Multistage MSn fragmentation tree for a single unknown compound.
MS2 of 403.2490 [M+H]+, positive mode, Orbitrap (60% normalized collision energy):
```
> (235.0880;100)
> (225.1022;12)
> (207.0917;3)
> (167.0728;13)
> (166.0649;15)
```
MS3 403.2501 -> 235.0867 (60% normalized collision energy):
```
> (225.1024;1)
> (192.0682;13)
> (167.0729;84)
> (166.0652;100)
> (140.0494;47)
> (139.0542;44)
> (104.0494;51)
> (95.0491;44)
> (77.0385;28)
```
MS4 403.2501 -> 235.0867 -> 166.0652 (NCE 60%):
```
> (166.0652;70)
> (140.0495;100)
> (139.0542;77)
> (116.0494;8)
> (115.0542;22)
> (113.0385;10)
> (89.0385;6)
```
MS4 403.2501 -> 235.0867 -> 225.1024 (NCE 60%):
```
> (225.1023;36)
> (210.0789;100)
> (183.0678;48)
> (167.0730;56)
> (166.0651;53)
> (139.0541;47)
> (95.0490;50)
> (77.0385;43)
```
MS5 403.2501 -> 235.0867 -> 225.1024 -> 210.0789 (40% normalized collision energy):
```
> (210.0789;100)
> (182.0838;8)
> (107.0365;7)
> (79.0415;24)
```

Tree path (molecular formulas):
C25H31N4O+ -(C10H20N2)-> C15H11N2O+
Deduce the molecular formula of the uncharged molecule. C25H30N4O
Give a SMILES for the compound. Cc1nc2cc(C(=O)N3CCCC(C4CCCNC4)C3)ccc2n1-c1ccccc1
